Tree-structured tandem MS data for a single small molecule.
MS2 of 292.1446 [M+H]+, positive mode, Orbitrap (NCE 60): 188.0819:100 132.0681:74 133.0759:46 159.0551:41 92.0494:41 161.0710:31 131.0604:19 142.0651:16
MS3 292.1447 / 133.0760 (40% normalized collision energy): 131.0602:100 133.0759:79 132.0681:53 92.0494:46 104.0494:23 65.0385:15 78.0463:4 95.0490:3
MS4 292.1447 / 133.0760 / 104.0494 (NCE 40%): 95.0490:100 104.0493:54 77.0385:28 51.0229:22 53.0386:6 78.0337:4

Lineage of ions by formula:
C18H18N3O+, minus C10H9NO gives C8H9N2+, minus CH3N gives C7H6N+
{"formula": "C18H17N3O", "smiles": "Cn1cnc2cc(C(=O)N3CCc4ccccc4C3)ccc21"}
